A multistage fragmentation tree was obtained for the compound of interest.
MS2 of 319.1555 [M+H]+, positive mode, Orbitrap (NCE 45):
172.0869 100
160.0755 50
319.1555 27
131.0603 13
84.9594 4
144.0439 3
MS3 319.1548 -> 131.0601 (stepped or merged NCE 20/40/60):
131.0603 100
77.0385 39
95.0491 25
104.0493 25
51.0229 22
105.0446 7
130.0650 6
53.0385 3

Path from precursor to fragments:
C19H19N4O+ -(C11H12N2O)-> C8H7N2+
Suggest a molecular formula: C19H18N4O
What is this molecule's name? 11-(quinoxalin-2-yl)-7,11-diazatricyclo[7.3.1.0^{2,7}]trideca-2,4-dien-6-one
Q: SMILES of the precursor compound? O=c1cccc2n1CC1CC2CN(c2cnc3ccccc3n2)C1
